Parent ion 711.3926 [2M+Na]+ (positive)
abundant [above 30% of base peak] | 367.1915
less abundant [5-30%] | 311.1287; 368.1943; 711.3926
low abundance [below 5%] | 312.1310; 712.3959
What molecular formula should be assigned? C19H25FN4O
MS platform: Bruker timsTOF Pro 2
Energy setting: stepped 20/40/60 eV
Collision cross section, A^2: 271.9
